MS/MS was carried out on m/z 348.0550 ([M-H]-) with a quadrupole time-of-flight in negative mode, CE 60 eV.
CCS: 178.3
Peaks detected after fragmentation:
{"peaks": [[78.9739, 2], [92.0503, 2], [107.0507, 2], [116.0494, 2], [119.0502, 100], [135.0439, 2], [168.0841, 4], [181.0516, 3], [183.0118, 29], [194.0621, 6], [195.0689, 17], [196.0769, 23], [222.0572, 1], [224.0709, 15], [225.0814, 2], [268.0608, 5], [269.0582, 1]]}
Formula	C16H15NO6S
Fragments	183.0118 C8H7O3S-, 119.0502 C8H7O-
Smiles	COc1ccc(C(=O)O)cc1NS(=O)(=O)c1ccc2c(c1)COC2
Name	3-(1,3-dihydro-2-benzofuran-5-sulfonamido)-4-methoxybenzoic acid
